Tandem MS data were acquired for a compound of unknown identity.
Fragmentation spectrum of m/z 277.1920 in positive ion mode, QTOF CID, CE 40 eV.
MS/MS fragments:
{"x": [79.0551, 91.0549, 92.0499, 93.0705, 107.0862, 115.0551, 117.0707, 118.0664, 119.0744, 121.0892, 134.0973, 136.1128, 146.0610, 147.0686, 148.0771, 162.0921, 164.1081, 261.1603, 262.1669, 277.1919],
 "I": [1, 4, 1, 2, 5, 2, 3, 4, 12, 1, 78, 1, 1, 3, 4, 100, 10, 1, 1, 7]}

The [M+H]+ assignment implies a neutral mass of 277.1920 - 1.0073 = 276.1847 Da.
Candidate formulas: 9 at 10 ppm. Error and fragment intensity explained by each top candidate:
C9H24N8S +0.9 ppm, 5%
C16H24N2O2 +3.4 ppm, 100%
C11H25ClN6 +6.5 ppm, 51%
C9H21FN8O +9.0 ppm, 59%
C11H22F2N6 -9.7 ppm, 10%
C16H24N2O2 explains the most fragment signal, so it is taken as the formula (+3.4 ppm, 6 rings plus double bonds).
Fragment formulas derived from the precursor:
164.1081 C10H14NO+, loss of C6H11NO
162.0921 C10H12NO+, loss of C6H13NO
134.0973 C9H12N+, loss of C7H13NO2
119.0744 C8H9N+, loss of C8H16NO2
118.0664 C8H8N+, loss of C8H17NO2
Portions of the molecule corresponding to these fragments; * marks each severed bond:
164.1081 *C(=O)c1ccc(C(C)C)nc1C
162.0921 *C(=O)c1ccc(C(C)C)nc1C
134.0973 *c1ccc(C(C)C)nc1C
Best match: N,2-dimethyl-N-[(oxolan-3-yl)methyl]-6-(propan-2-yl)pyridine-3-carboxamide (C16H24N2O2), SMILES Cc1nc(C(C)C)ccc1C(=O)N(C)CC1CCOC1
